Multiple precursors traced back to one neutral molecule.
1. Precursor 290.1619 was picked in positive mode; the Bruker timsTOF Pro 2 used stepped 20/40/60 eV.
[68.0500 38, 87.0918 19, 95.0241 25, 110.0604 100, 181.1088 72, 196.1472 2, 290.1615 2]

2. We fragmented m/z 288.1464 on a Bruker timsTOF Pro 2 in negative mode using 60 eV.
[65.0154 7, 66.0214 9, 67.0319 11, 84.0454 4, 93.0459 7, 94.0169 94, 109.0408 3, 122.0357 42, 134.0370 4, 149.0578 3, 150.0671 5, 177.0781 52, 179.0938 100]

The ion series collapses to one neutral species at 289.1546 from 290.1619 as [M+H]+, 289.1537 from 288.1464 as [M-H]-.
Formula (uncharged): C14H19N5O2
Formula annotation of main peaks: from the [M-H]- precursor, 179.0938 C8H11N4O-, 177.0781 C8H9N4O-, 122.0357 C5H4N3O-, 67.0319 C3H3N2-, 66.0214 C3H2N2-
Deduced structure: Cc1noc(C)c1CN1CCN(C(=O)c2cn[nH]c2)CC1
